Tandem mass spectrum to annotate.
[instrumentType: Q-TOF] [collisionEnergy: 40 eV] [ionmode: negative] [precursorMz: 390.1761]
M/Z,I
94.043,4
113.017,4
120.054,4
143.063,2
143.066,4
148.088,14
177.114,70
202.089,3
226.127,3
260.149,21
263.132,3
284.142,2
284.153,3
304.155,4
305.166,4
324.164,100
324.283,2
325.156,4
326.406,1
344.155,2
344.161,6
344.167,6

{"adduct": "[M+HCOO]-", "formula": "C15H22F3N5O", "smiles": "c1cnnc(NC2CCN(C(=O)C(C)N(C)CC(F)(F)F)CC2)c1"}
